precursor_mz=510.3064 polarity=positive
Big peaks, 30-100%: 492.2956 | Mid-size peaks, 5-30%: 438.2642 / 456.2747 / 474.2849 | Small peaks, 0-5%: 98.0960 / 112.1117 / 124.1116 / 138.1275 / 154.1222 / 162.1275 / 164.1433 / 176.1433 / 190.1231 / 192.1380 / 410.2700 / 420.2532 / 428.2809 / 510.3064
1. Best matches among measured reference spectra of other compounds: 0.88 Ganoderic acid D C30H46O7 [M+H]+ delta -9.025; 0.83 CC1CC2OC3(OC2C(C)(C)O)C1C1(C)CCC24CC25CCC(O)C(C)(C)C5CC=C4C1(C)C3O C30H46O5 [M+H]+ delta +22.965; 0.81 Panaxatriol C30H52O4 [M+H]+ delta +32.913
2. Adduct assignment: [M+H]+
3. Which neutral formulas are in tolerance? C27H43NO8 (+0.5 ppm), C26H47ClF2NO2P (-1.9 ppm), C19H41FN9O4P (-2.3 ppm), C25H40FN5O5 (-4.4 ppm), C16H42F2N9O5P (-4.6 ppm); 59 CHNOPSFCl formulas within 5 ppm
4. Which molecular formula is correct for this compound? C27H43NO8
5. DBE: 7
6. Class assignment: Steroids and steroid derivatives / Steroidal alkaloids
7. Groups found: alcohol, tertiary amine, piperidine
8. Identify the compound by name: Germine
9. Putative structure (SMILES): CC1CCC2N(C1)CC1C(C(O)C(O)C3(O)C1CC14OC5(O)C(O)CCC1(C)C5CC(O)C34)C2(C)O
10. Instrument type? Orbitrap ID-X
11. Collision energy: NCE 60
